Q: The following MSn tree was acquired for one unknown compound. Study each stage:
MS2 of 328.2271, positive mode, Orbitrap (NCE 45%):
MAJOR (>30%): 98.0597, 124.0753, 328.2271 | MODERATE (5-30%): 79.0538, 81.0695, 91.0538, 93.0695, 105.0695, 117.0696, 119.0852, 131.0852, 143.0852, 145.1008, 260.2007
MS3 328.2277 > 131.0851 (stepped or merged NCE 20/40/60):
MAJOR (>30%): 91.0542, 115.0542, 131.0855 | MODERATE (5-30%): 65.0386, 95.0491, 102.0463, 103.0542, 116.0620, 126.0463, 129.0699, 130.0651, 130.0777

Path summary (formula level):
C21H30NO2+ -(C11H19NO2)-> C10H11+
ADDUCT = [M+H]+
FORMULA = C21H29NO2
SMILES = C#CC1(O)CCC2C3CCC4=CC(=NO)CCC4C3CCC21CC
NAME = Norelgestromin
